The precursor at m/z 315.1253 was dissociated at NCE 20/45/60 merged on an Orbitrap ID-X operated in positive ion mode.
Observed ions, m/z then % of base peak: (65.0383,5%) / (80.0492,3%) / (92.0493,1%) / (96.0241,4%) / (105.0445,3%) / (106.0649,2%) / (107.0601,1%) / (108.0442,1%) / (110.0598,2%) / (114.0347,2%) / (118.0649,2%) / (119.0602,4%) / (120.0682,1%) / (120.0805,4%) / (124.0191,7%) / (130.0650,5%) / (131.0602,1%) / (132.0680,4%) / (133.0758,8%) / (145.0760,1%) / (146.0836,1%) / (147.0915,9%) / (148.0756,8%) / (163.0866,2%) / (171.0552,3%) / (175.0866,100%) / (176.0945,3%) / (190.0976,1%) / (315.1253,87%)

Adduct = [M+H]+
Formula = C16H15FN4O2
Smiles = O=C(NCc1cncc(N2CCCC2=O)c1)c1cncc(F)c1
